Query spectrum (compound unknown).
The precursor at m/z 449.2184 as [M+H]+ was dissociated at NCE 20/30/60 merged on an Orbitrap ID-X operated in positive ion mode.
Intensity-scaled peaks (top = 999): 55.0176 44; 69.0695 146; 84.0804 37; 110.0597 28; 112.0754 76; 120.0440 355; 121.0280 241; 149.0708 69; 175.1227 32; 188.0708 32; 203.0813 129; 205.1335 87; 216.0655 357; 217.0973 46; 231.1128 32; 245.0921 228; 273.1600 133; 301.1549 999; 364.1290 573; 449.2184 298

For [M+H]+ the neutral molecule weighs 449.2184 - 1.0073 = 448.2111.
Exam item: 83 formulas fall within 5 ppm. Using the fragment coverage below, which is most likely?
C16H30FN8O4P -0.1 ppm, 100%
C25H28N4O4 +0.2 ppm, 100%
C18H28N10O2S -1.4 ppm, 100%
C20H29ClN8O2 +2.1 ppm, 100%
C19H29N8O3P +2.5 ppm, 100%
Rather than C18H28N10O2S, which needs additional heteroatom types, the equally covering C25H28N4O4 is selected (+0.2 ppm, RDBE 14).
Explaining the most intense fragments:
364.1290 C20H18N3O4+, loss of piperidine (C5H11N)
245.0921 C13H13N2O3+, loss of C12H16N2O
216.0655 C12H10NO3+, loss of C13H19N3O
120.0440 C7H6NO+, loss of C18H23N3O3
69.0695 C5H9+, loss of C20H20N4O4
Structural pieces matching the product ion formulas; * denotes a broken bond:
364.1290 *C(=O)c1ccc(NC(=O)CCCc2nc(-c3ccccc3OC)no2)cc1
245.0921 *C(=O)CCCc1nc(-c2ccccc2OC)no1
69.0695 *CCCCC*
All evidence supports C25H28N4O4 with the connectivity COc1ccccc1-c1noc(CCCC(=O)Nc2ccc(C(=O)N3CCCCC3)cc2)n1.
